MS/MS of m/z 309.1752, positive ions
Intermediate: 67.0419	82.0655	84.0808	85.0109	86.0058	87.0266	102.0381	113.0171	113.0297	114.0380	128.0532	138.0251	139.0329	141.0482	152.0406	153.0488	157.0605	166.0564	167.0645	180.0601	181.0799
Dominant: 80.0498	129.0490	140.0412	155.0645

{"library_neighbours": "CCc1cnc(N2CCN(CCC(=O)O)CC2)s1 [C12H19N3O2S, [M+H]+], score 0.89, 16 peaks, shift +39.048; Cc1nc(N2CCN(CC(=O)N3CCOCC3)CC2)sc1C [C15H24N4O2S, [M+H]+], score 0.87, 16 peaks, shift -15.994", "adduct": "[M+H]+", "formula": "C15H24N4OS", "precursor_ion": "C15H25N4OS+", "smiles": "CCc1cnc(N2CCN(CC(=O)N3CCCC3)CC2)s1", "instrument": "Bruker timsTOF Pro 2", "collision_energy": "60 eV", "ccs": "176.5"}
